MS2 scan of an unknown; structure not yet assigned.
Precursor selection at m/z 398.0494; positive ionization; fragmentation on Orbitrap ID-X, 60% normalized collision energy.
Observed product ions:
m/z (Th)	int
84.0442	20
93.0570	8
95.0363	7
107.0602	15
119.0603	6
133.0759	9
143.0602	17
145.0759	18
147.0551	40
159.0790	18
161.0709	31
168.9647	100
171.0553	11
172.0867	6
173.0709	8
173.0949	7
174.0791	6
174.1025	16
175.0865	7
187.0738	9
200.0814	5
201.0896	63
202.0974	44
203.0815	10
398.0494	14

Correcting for [M+H]+, the parent compound comes out at 398.0494 - 1.0073 = 397.0421 Da.
Allowing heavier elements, C19H16BrN3O2 fits at -1.2 ppm (RDBE 13).
Main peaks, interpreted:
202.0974 C11H12N3O+, loss of C8H5BrO
201.0896 C11H11N3O+, loss of C8H6BrO
174.1025 C10H12N3+, loss of C9H5BrO2
168.9647 C7H6Br+, loss of C12H11N3O2
159.0790 C9H9N3+, loss of C10H8BrO2
145.0759 C9H9N2+, loss of C10H8BrNO2
143.0602 C9H7N2+, loss of C10H10BrNO2
Confirmed: Cn1nc(-c2ccc(NC(=O)Cc3ccc(Br)cc3)cc2)ccc1=O (C19H16BrN3O2).
